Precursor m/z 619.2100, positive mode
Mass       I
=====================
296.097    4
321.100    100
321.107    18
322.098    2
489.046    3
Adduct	[2M+Na]+
Neutral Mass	298.1100
Formula	C12H18N4O3S
Instrument	Bruker timsTOF Pro 2
Collision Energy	20 eV
